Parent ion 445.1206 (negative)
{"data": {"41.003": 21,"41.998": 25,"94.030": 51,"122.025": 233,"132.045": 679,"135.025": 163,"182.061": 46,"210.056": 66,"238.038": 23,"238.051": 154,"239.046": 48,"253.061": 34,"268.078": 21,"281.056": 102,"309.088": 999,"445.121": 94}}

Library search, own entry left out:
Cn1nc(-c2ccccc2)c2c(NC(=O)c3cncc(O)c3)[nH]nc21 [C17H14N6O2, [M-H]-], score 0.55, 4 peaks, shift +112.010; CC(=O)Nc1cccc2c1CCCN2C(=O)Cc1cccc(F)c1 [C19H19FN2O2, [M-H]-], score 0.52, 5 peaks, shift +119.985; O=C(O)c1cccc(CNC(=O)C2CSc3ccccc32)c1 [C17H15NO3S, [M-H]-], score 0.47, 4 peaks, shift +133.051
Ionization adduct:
[M-H]-
Candidate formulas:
C25H19FN2O5 (+0.2 ppm), C19H20FN6O4P (+2.5 ppm), C19H23N6O3PS (-2.5 ppm), C15H26ClF2N4O5P (-4.2 ppm); 144 CHNOPSFCl formulas within 5 ppm
Which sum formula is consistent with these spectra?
C25H19FN2O5
What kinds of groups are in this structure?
amide; benzene ring; furan; aryl fluoride
Output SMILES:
O=C(Cc1ccc(F)cc1)Nc1c(C(=O)Nc2ccc3c(c2)OCCO3)oc2ccccc12
MS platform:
Orbitrap ID-X, MSn scans merged into one pseudo-MS2
Collision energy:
NCE 20/30/40/60 merged
